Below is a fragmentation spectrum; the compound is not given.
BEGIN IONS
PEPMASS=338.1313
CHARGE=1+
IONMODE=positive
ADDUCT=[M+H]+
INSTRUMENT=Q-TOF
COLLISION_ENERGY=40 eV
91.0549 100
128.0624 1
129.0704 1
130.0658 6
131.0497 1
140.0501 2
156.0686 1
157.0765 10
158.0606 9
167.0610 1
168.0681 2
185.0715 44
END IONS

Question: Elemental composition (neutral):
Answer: C19H16FN3O2
Question: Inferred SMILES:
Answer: O=C(c1ccn(Cc2ccccc2)n1)N1CCOc2ccc(F)cc21
